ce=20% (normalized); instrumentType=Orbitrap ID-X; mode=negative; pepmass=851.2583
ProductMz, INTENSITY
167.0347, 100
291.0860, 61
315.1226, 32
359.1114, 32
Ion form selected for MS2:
[M-H]-
What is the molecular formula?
C39H48O21
What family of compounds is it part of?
Hydrolyzable tannins
Translate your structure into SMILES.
COC(=O)C1=COC(OC2OC(CO)C(O)C(O)C2O)C(=CCOC(=O)c2ccc(OC3OC(CO)C(O)C(O)C3O)c(OC)c2)C1CC(=O)OCCc1ccc(O)cc1
